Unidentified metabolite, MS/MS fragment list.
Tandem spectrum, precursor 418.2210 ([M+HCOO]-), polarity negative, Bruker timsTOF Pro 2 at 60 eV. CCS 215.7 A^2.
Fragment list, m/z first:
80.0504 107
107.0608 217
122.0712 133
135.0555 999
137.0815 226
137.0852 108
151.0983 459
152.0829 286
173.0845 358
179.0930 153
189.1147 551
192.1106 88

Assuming [M+HCOO]-, subtracting the adduct gives 418.2210 - 44.9982 = 373.2228 Da for the neutral.
Note: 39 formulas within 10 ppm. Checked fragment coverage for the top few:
C18H27N7O2 +0.5 ppm, 100%
C15H28FN7O3 -2.6 ppm, 100%
C16H32N5O3P -4.0 ppm, 100%
C16H26F3N7 +7.0 ppm, 100%
C18H32FN3O2S +7.7 ppm, 100%
Coverage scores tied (C18H27N7O2, C16H26F3N7); formula set to C18H27N7O2 (+0.5 ppm, RDBE 9).
Going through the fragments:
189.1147 C10H13N4-, loss of C9H15N3O4
173.0845 C9H9N4-, loss of C10H19N3O4
152.0829 C7H10N3O-, loss of C12H18N4O3
151.0983 C7H11N4-, loss of C12H17N3O4
135.0555 C7H7N2O-, loss of C12H21N5O3
Bond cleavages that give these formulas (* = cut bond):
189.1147 *C1CC(*)N(c2cc(N(C)C)ncn2)C1
152.0829 *NC(=O)CCc1nccn1C
151.0983 *CN(*)c1cc(N(C)C)ncn1
135.0555 *C(=O)CCc1nccn1C
Candidate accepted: CN(C)c1cc(N2CC(O)CC2CNC(=O)CCc2nccn2C)ncn1, C18H27N7O2.
